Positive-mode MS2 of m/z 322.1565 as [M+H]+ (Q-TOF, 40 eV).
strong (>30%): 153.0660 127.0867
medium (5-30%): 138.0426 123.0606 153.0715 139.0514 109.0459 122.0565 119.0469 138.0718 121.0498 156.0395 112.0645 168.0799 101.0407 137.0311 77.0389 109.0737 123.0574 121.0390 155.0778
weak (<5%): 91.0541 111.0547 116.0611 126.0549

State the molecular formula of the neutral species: C16H20FN3O3
Annotated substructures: amide; methoxy; benzene ring; pyrazole; aryl fluoride
Identified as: N-{[3-fluoro-4-(methoxymethyl)phenyl]methyl}-5-methoxy-1,3-dimethyl-1H-pyrazole-4-carboxamide
Connectivity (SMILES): COCc1ccc(CNC(=O)c2c(C)nn(C)c2OC)cc1F
